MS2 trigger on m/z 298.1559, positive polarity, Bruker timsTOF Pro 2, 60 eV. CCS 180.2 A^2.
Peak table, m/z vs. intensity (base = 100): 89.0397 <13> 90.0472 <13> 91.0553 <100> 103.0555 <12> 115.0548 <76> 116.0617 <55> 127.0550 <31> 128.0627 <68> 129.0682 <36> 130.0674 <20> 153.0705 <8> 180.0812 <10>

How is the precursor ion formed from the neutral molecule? [M+H]+. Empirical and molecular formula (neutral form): C17H19N3O2. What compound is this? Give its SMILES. c1nccn1Cc1cccc(C(=O)N(C2CC2)C2COC2)c1.
